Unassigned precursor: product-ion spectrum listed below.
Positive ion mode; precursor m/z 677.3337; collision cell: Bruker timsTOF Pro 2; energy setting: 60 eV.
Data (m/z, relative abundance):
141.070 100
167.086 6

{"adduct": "[2M+H]+", "formula": "C20H22N2O3", "smiles": "O=C1CC(C(=O)N2CC(OCc3cccc4ccccc34)C2)CCN1"}
